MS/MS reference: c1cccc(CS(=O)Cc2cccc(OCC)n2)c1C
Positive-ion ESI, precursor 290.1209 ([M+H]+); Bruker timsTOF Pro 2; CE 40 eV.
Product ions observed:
79.0544 2 <C6H7+> | 91.0421 16 <C6H5N+> | 105.0703 27 <C8H9+> | 109.0528 100 <C6H7NO+> | 137.0840 34 <C8H11NO+>
CCS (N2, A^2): 161.7
